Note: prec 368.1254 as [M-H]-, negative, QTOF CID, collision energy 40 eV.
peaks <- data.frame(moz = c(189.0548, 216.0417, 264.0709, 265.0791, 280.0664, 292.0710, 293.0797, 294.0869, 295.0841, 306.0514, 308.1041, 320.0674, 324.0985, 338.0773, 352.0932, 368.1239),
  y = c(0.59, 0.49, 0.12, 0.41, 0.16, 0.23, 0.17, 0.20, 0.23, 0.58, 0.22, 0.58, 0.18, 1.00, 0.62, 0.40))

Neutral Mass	369.1325
Precursor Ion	C19H18N3O5-
Fragments	352.0932 C18H14N3O5-, 338.0773 C17H12N3O5-, 324.0985 C17H14N3O4-, 320.0674 C17H10N3O4-, 308.1041 C17H14N3O3-, 294.0869 C16H12N3O3-, 292.0710 C16H10N3O3-, 216.0417 C10H6N3O3-
Neutral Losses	C3H6O2 (C3H6O2 (methyl acetate or propionic acid)) to 294.0869
Formula	C19H19N3O5
Rdbe	12
Groups	ester; amide; methoxy; benzene ring; pyrazole
Smiles	COC(=O)c1n[nH]c2ccc(NC(=O)c3cc(OC)c(C)c(OC)c3)cc12
